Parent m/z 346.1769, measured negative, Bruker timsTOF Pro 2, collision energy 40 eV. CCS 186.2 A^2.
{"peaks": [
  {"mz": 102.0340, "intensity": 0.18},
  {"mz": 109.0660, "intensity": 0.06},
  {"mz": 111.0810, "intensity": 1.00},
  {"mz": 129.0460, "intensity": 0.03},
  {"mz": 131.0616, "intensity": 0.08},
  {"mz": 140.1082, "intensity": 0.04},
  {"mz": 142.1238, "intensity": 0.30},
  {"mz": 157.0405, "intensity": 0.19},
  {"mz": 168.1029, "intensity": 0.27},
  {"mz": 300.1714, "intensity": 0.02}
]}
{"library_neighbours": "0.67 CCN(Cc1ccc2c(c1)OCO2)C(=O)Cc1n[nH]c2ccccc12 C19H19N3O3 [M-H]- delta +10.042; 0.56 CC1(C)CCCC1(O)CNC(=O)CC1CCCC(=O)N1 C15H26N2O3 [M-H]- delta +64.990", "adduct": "[M+HCOO]-", "formula": "C17H23N3O2", "precursor_ion": "C18H24N3O4-", "rdbe": "8", "smiles": "CC1(CNC(=O)NCc2cccc(C#N)c2)CCCCC1O"}
